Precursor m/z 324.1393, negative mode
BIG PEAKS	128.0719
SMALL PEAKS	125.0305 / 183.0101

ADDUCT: [M-H]-
NEUTRAL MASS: 325.1460
FORMULA: C15H23N3O3S
FRAGMENTS: 128.0719 C6H10NO2-
RDBE: 6
GROUPS: carboxylic acid, urea, piperidine, thiazole
SMILES: CC(C)(C)c1csc(CNC(=O)N2CCC(C(=O)O)CC2)n1
INSTRUMENT: Bruker timsTOF Pro 2
COLLISION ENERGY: 60 eV
CCS: 190.2
